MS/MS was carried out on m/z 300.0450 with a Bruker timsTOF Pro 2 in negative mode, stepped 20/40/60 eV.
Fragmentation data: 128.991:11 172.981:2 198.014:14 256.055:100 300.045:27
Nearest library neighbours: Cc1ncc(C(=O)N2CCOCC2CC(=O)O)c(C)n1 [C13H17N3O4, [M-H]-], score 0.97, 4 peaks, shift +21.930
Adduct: [M-H]-
Which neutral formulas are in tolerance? C12H5F2N7O (-0.3 ppm), C13H13ClFNO4 (+1.9 ppm), C11H9F2N3O5 (+4.2 ppm); 54 CHNOPSFCl formulas within 10 ppm
Determine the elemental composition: C13H13ClFNO4
Annotate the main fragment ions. 256.055 C12H12ClFNO2-, 198.014 C9H6ClFNO-, 128.991 C6H3ClF-
Best-matching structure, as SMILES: O=C(O)CC1COCCN1C(=O)c1ccc(F)c(Cl)c1
